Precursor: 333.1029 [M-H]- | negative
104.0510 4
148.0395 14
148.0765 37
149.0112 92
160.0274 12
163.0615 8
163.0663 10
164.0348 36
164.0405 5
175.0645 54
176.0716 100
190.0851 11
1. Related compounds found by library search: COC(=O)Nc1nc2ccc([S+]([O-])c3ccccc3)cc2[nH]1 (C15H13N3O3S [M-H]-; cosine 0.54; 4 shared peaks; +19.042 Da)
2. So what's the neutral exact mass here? 334.1100
3. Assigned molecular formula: C15H18N4O3S
4. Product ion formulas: 176.0716 C10H10NO2-, 148.0765 C9H10NO-
5. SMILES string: c1nnc(NC(=O)N2CCCC2c2ccc(OC)c(OC)c2)s1
6. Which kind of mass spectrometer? Bruker timsTOF Pro 2
7. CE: 60 eV
8. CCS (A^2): 180.7
